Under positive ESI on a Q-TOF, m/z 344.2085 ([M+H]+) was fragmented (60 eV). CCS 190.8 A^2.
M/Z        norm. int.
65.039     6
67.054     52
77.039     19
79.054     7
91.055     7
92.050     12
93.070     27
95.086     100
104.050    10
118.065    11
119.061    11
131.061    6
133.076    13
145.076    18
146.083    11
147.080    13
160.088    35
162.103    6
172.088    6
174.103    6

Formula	C18H25N5O2
Precursor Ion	C18H26N5O2+
Fragments	95.086 C7H11+, 93.070 C7H9+, 92.050 C6H6N+, 77.039 C6H5+, 67.054 C5H7+
Smiles	COCCC1(C(=O)Nc2ccc(C)c(-n3nnnc3C)c2)CCCC1
Name	1-(2-methoxyethyl)-N-[4-methyl-3-(5-methyl-1H-1,2,3,4-tetrazol-1-yl)phenyl]cyclopentane-1-carboxamide
